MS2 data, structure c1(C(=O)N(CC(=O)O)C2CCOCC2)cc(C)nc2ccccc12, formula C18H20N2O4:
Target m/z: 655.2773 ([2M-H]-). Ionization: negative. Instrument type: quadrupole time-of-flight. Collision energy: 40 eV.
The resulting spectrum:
m/z: 142.066 255.151 281.131 283.146 327.135
Abundance: 58 26 2 6 100
assignment: [C10H8N-] [C16H19N2O-] [C17H17N2O2-] [C17H19N2O2-] [C18H19N2O4-]
